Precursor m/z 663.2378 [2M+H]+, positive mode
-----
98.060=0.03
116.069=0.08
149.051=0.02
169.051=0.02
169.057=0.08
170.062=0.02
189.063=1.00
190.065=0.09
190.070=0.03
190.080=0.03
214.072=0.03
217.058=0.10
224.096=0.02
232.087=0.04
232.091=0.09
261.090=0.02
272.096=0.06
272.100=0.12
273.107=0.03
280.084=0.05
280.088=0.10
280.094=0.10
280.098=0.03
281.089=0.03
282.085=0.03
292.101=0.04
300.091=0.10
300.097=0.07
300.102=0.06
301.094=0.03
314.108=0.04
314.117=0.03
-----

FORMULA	C14H16F3N3O3
RDBE	7
NAME	methyl 1-[3-(trifluoromethyl)-4,5,6,7-tetrahydro-1H-indazole-5-amido]cyclopropane-1-carboxylate
SMILES	COC(=O)C1(NC(=O)C2CCc3[nH]nc(C(F)(F)F)c3C2)CC1
INSTRUMENT	Bruker timsTOF Pro 2
COLLISION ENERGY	60 eV
CCS	233.0
